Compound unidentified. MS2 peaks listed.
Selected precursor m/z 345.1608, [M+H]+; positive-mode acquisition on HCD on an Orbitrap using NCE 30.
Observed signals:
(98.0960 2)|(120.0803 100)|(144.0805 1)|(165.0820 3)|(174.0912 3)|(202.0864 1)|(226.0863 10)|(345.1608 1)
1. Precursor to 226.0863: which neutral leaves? C8H9N
2. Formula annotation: C22H20N2O2
3. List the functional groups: amide; lactam; benzene ring
4. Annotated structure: Cc1ccccc1N1CC(C(=O)Nc2ccc3ccccc3c2)CC1=O
